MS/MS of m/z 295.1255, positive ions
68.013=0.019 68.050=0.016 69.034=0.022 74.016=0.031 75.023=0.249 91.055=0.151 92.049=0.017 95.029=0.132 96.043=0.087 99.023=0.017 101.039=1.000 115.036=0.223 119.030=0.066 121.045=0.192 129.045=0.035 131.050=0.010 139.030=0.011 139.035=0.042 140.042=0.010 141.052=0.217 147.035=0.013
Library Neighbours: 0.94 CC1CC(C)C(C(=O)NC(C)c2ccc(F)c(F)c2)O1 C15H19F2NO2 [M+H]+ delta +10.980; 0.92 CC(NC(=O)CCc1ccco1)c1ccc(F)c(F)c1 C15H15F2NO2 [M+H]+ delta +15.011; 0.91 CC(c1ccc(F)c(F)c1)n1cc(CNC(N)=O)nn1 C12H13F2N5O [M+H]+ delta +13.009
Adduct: [M+H]+
Candidate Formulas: C6H18F3N6O2P (+0.4 ppm), C10H22N4O2S2 (-0.7 ppm), C15H16F2N2O2 (+0.8 ppm), C13H15F5N2 (+9.1 ppm); 32 CHNOPSFCl formulas within 10 ppm
Formula: C15H16F2N2O2
Diagnostic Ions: 91.055 = benzyl/tropylium
Smiles: CCc1noc(C)c1C(=O)NC(C)c1ccc(F)c(F)c1
Name: N-[1-(3,4-difluorophenyl)ethyl]-3-ethyl-5-methyl-1,2-oxazole-4-carboxamide
Instrument: Bruker timsTOF Pro 2
Collision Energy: 60 eV
Ccs: 170.5
